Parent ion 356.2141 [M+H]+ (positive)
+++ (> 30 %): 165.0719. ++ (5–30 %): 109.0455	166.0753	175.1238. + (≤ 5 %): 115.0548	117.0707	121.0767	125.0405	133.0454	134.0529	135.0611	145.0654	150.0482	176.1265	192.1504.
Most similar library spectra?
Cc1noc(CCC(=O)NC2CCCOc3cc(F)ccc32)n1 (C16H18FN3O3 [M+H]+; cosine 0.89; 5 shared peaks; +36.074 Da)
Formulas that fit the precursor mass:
C19H31FNO2P (-2.3 ppm), C21H26FN3O (+2.3 ppm), C16H26F5N3 (+6.0 ppm); 32 CHNOPSFCl formulas within 10 ppm
Which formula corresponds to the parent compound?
C21H26FN3O
Major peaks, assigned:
165.0719 C10H10FO+, 135.0611 C9H8F+, 125.0405 C7H6FO+, 109.0455 C7H6F+
Which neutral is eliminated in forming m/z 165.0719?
C11H17N3
Compound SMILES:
COc1ccc2c(c1F)CCC2NC1CCN(Cc2ccccn2)CC1
Instrument:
Bruker timsTOF Pro 2
Which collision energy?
40 eV
CCS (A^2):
184.5
